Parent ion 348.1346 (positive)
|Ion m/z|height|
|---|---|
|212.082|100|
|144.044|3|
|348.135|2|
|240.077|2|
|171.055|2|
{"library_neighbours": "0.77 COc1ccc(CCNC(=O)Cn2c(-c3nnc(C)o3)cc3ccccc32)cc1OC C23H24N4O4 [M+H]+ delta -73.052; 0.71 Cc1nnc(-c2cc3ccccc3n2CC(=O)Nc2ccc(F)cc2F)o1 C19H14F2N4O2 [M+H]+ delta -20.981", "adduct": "[M+H]+", "formula": "C20H17N3O3", "fragments": "212.082 C12H10N3O+", "rdbe": "14", "smiles": "COc1ccc(C(=O)Cn2c(-c3nnc(C)o3)cc3ccccc32)cc1", "instrument": "Orbitrap ID-X", "collision_energy": "30% (normalized)"}
